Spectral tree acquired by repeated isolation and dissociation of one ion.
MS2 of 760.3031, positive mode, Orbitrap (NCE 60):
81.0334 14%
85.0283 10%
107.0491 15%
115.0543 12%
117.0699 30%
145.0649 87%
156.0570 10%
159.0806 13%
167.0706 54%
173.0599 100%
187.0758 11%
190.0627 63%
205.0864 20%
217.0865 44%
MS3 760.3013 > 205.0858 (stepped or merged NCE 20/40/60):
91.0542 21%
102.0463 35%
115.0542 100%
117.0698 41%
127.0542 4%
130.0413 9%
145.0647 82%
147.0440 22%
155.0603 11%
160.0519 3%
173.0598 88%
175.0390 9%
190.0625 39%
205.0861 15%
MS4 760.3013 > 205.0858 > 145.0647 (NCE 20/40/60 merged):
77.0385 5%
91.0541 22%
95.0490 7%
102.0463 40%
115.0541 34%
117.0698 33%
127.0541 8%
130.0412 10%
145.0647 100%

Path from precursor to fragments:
C34H50NO18+ -(C22H37NO15)-> C12H13O3+ -(C2H4O2)-> C10H9O+
adduct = [M+NH4]+
formula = C34H46O18
name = Liriodendrin
smiles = OC1C(O)C(CO)OC(Oc2c(OC)cc(C3OCC4C(c5cc(OC)c(OC6OC(CO)C(O)C(O)C6O)c(OC)c5)OCC34)cc2OC)C1O
reported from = Eleutherococcus senticosus, Viscum album, Kalopanax septemlobus and others
